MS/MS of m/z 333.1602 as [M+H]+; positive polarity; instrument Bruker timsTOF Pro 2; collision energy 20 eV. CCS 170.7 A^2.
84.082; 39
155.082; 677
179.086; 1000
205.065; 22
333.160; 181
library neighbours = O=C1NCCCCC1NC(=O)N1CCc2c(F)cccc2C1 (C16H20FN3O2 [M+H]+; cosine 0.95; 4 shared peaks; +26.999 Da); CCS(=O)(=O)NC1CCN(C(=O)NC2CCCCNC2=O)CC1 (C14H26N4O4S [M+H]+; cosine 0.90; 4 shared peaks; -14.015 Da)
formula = C13H24N4O4S
smiles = C1(NS(C)(=O)=O)CCN(C(=O)NC2CCCCNC2=O)CC1
